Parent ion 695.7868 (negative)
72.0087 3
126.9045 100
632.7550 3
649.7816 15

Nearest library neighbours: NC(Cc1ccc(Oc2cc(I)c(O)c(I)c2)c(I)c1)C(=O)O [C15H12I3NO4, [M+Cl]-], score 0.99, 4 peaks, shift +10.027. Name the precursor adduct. [M+HCOO]-. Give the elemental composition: C15H12I3NO4. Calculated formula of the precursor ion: C16H13I3NO6-. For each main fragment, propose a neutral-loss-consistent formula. 649.7816 C15H11I3NO4-, 632.7550 C15H8I3O4-, 126.9045 I-. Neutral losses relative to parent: CH2O2 (formic acid from the adduct) to 649.7816. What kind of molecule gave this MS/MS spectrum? Organic acids and derivatives > Carboxylic acids and derivatives > Amino acids, peptides, and analogues. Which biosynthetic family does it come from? Amino acids and Peptides / Small peptides. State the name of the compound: liothyronine. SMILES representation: NC(Cc1cc(I)c(Oc2ccc(O)c(I)c2)c(I)c1)C(=O)O. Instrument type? Orbitrap ID-X. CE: merged NCE 15/20/60.
